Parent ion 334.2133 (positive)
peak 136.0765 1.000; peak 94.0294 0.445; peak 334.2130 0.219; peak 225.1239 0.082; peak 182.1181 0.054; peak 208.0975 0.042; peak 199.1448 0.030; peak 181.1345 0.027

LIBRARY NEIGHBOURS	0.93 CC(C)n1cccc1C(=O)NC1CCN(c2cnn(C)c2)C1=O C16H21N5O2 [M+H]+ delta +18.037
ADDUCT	[M+H]+
NEUTRAL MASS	333.2052
FORMULA	C18H27N3O3
FRAGMENTS	225.1239 C11H17N2O3+, 208.0975 C11H14NO3+, 199.1448 C10H19N2O2+, 182.1181 C10H16NO2+, 136.0765 C8H10NO+, 94.0294 C5H4NO+
SMILES	CC(C)n1cccc1C(=O)N1CCC(C2OCCC2C(N)=O)CC1
INSTRUMENT	Bruker timsTOF Pro 2
COLLISION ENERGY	20/40/60 eV combined
CCS	175.6
